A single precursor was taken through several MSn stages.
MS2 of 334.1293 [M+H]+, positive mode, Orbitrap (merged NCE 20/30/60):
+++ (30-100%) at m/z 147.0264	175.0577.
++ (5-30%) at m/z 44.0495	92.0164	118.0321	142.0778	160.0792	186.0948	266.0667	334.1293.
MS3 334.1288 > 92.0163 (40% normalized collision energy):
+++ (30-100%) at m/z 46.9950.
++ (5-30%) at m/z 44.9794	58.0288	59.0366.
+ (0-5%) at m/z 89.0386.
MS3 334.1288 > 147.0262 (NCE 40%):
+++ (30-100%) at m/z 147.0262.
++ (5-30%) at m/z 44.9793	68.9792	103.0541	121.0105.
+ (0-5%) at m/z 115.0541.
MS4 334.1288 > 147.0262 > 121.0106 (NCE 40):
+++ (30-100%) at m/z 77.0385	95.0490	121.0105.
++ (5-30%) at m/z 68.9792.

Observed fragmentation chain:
C18H24NOS2+ -(C16H18S)-> C2H6NOS+
C18H24NOS2+ -(C9H17NOS)-> C9H7S+ -(C2H2)-> C7H5S+
1. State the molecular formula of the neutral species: C18H23NOS2
2. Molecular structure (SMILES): c1ccc2c(CC(C)NC(=O)CSC3CCCC3)csc2c1
